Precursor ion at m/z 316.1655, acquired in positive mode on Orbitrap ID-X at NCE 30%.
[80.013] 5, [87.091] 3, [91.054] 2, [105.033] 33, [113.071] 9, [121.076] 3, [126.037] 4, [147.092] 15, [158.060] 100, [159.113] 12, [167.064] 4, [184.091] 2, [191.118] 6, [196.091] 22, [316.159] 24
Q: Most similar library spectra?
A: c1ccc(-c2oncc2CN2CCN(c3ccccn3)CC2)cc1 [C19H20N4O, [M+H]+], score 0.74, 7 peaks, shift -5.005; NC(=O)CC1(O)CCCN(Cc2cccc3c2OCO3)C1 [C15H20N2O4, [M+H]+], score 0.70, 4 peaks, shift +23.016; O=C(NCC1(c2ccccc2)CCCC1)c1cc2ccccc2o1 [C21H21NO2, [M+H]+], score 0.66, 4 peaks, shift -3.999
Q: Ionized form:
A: [M+H]+
Q: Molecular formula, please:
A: C17H21N3O3
Q: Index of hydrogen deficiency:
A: 9
Q: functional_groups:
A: tertiary amine; carbamate; benzene ring; piperazine
Q: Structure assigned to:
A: ETHYL 4-[(5-PHENYL-1,2-OXAZOL-4-YL)METHYL]PIPERAZINE-1-CARBOXYLATE
Q: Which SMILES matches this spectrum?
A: CCOC(=O)N1CCN(Cc2cnoc2-c2ccccc2)CC1
